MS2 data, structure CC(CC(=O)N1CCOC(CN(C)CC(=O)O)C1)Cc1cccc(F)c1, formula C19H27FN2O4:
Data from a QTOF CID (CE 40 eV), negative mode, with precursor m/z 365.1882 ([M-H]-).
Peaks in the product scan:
strong (above 30% of base peak): 195.083; 187.109 [C8H15N2O3-]; 109.046 [C7H6F-]. medium (5-30%): 238.127 [C13H17FNO2-]; 128.072 [C6H10NO2-]; 102.056 [C4H8NO2-]; 100.041 [C4H6NO2-]; 88.040 [C3H6NO2-]. weak (below 5%): 365.190 [C19H26FN2O4-].
Ion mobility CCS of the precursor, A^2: 186.2
